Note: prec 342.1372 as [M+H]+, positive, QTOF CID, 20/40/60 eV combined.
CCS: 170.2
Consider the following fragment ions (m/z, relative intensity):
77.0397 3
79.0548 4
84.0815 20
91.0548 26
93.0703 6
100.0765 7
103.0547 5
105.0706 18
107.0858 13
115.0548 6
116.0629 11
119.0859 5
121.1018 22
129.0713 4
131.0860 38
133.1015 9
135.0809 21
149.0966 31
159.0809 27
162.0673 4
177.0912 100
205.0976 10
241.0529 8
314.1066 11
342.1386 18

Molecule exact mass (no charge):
341.1297
Candidate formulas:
C16H23NO5S (+0.7 ppm), C9H21ClFN9S (-4.1 ppm), C14H22F3NO3S (+7.8 ppm); 53 CHNOPSFCl formulas within 10 ppm
Identify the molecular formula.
C16H23NO5S
Write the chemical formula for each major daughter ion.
177.0912 C11H13O2+; 159.0809 C11H11O+; 149.0966 C10H13O+; 131.0860 C10H11+; 91.0548 C7H7+
Tentative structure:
Cc1cc(C)c(S(=O)(=O)N(C)C2CCOC2)c(C)c1CC(=O)O
